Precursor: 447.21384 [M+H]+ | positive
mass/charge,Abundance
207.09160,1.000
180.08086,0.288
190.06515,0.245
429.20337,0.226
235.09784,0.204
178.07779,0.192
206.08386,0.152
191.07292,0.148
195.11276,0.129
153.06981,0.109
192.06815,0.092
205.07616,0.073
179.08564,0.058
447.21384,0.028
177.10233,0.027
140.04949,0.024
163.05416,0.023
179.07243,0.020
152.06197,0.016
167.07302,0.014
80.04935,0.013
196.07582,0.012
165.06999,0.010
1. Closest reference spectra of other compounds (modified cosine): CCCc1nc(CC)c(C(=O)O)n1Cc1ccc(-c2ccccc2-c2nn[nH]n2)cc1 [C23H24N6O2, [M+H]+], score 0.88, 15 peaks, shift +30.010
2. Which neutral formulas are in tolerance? C24H26N6O3 (-0.2 ppm), C21H35FN2O3S2 (-1.7 ppm), C22H39O3PS2 (-2.8 ppm); 85 CHNOPSFCl formulas within 5 ppm
3. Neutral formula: C24H26N6O3
4. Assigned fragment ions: 429.20337 C24H25N6O2+; 235.09784 C14H11N4+; 207.09160 C14H11N2+; 206.08386 C14H10N2+; 205.07616 C14H9N2+; 195.11276 C10H15N2O2+; 153.06981 C12H9+
5. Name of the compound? Olmesartan
6. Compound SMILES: CCCc1nc(C(C)(C)O)c(C(=O)O)n1Cc1ccc(-c2ccccc2-c2nn[nH]n2)cc1
7. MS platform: Orbitrap ID-X
8. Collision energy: stepped or merged NCE 15/20/60
